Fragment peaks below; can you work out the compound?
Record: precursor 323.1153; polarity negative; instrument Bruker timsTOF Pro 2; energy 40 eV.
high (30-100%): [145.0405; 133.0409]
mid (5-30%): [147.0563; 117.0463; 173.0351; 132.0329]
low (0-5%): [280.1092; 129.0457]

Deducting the [M-H]- adduct from the precursor gives 323.1153 + 1.0073 = 324.1226 Da.
10 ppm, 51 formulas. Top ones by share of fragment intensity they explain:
C17H16N4O3 +1.0 ppm, 100%
C10H16N10OS -1.1 ppm, 100%
C14H17FN4O4 -2.5 ppm, 100%
C12H17ClN8O +3.7 ppm, 100%
C15H21N2O4P -4.1 ppm, 100%
Tie-break: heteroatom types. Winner C17H16N4O3 (+1.0 ppm, RDBE 12); runner-up C10H16N10OS needs more element kinds.
With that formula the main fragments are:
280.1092 C16H14N3O2-, loss of isocyanic acid (CHNO)
173.0351 C9H5N2O2-, loss of C8H10N2O
147.0563 C8H7N2O-, loss of C9H8N2O2
145.0405 C8H5N2O-, loss of C9H10N2O2
133.0409 C7H5N2O-, loss of C10H10N2O2
132.0329 C7H4N2O-, loss of C10H11N2O2
117.0463 C7H5N2-, loss of C10H10N2O3
Bond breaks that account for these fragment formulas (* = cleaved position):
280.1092 *C(NC(=O)Cn1c(=O)[nH]c2ccccc21)c1ccccc1
173.0351 *C(=O)Cn1c(=O)[nH]c2ccccc21
147.0563 *Cn1c(=O)[nH]c2ccccc21
145.0405 *Cn1c(=O)[nH]c2ccccc21
The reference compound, c1(C(NC(=O)Cn2c(=O)[nH]c3ccccc32)C(N)=O)ccccc1, has the formula C17H16N4O3.
